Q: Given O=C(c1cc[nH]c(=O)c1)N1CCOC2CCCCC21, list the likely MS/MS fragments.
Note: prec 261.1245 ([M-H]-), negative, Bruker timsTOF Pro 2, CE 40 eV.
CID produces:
+++ 30-100% at m/z 94.031 [C5H4NO-]; 261.124 [C14H17N2O3-].
++ 5-30% at m/z 93.022 [C5H3NO-]; 138.019.
+ 0-5% at m/z 120.045 [C7H6NO-]; 136.040 [C7H6NO2-]; 161.034 [C8H5N2O2-]; 233.134.
CCS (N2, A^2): 167.7
